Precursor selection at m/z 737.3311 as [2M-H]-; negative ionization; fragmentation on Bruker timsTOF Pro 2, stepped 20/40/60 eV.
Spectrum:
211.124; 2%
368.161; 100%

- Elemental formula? C20H23N3O4
- What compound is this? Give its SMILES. CCc1ccc(-n2nc(C(=O)N3CCOC(C(=O)O)C3)c3c2CCC3)cc1
